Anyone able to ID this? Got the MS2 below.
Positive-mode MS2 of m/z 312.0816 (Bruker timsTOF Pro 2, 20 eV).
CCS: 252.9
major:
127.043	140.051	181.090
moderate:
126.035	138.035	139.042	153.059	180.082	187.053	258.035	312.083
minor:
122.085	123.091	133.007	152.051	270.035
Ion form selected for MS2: [M+H]+. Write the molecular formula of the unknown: C13H14FN3O3S. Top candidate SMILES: O=S(=O)(Nc1cc(F)ccc1OCC1CC1)c1cn[nH]c1.
